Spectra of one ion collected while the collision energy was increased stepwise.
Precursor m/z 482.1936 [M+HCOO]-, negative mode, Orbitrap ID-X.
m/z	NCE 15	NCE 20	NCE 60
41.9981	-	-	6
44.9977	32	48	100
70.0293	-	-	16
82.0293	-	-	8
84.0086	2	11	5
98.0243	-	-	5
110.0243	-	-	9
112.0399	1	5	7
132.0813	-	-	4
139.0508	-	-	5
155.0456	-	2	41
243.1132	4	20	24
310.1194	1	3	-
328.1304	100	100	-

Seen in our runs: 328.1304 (C17H18N3O4-) tops the low-energy scan, 44.9977 (CHO2-) tops the high-energy scan.
- Top-ranked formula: C24H27N3O5
- Write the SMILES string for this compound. O=C(NCC(=O)N1CCc2ccccc2C1)C1CC(O)CN1C(=O)OCc1ccccc1
